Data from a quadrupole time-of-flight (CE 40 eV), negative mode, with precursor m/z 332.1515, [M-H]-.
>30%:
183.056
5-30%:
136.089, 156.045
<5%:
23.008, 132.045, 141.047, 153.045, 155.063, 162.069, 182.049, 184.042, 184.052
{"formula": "C19H19N5O", "smiles": "Cc1nc(C)c(C)c(N2CC(C#N)C3(C2)C(=O)Nc2ccccc23)n1", "name": "2-oxo-1'-(2,5,6-trimethylpyrimidin-4-yl)-1,2-dihydrospiro[indole-3,3'-pyrrolidine]-4'-carbonitrile"}
